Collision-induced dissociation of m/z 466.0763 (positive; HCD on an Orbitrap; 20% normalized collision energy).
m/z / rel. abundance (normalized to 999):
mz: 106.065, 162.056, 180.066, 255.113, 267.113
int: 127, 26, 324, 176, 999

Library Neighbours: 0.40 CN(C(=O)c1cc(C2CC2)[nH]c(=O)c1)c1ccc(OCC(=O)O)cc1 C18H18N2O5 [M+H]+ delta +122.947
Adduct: [M+H]+
Formula: C23H20BrN3O3
Fragments: 267.113 C16H15N2O2+; 255.113 C15H15N2O2+; 106.065 C7H8N+
Smiles: O=C(NCc1ccc(NC(=O)c2cc3c([nH]c2=O)CCC3)cc1)c1ccc(Br)cc1
